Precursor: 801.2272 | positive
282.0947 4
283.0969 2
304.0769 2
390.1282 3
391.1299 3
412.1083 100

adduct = [2M+Na]+
formula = C19H17F2N3O4
smiles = O=C(CCc1nc(-c2ccco2)no1)N1CCCc2cc(OC(F)F)ccc21
instrument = Bruker timsTOF Pro 2
collision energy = 40 eV
ccs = 249.3
